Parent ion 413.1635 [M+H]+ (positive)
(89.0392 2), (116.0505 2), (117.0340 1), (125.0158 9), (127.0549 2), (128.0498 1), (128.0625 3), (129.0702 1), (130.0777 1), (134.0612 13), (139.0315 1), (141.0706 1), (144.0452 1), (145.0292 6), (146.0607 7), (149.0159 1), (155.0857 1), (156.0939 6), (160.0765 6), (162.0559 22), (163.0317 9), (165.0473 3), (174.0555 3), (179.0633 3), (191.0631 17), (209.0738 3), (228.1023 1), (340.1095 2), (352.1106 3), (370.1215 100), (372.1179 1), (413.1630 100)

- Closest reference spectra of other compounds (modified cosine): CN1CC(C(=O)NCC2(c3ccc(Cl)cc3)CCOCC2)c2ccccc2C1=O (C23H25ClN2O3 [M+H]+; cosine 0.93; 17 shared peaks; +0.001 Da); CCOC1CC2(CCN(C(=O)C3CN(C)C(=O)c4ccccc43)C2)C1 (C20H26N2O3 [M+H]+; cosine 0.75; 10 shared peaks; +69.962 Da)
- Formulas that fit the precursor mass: C11H28ClF2N6O4P (-1.0 ppm), C23H25ClN2O3 (+2.1 ppm), C20H29ClN2O3S (-6.1 ppm); 157 CHNOPSFCl formulas within 10 ppm
- Top-ranked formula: C23H25ClN2O3
- What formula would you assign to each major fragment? 370.1215 C21H21ClNO3+, 191.0631 C12H12Cl+, 162.0559 C9H8NO2+
- Connectivity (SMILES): CN1CC(C(=O)NCC2(c3cccc(Cl)c3)CCOCC2)c2ccccc2C1=O
- Instrument: Bruker timsTOF Pro 2
- Collision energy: 20/40/60 eV combined
- Collision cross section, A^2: 188.9
